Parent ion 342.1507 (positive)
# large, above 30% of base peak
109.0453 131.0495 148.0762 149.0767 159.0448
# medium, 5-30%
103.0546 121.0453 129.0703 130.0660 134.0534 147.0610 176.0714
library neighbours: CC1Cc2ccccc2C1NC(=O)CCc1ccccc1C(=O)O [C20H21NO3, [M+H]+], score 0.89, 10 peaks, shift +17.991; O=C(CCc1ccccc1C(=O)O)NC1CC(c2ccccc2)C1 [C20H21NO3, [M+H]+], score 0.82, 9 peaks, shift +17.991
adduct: [M+H]+
formula: C20H20FNO3
smiles: O=C(CCc1ccccc1C(=O)O)NC1(c2ccccc2F)CCC1
instrument: Bruker timsTOF Pro 2
collision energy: 40 eV
ccs: 177.1
